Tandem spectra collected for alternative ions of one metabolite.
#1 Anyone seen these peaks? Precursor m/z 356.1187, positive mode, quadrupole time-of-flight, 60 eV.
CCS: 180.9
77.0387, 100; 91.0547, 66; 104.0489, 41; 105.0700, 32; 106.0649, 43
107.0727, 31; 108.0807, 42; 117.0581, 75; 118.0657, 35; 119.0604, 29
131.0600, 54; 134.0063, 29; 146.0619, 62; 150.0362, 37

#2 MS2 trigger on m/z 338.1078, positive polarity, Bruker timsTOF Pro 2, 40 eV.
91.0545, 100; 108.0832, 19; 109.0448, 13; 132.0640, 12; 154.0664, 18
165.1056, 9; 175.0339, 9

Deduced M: 355.1114 from 356.1187 as [M+H]+, 355.1111 from 338.1078 as [M+H-H2O]+.
Q: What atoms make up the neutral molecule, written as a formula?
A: C17H17N5O2S
Q: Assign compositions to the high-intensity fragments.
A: from the [M+H]+ precursor, 117.0581 C8H7N+; 108.0807 C7H10N+; 106.0649 C7H8N+; 91.0547 C7H7+; 77.0387 C6H5+
Q: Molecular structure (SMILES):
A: Cc1ccc(NC(=O)CS(=O)Cc2nnnn2-c2ccccc2)cc1
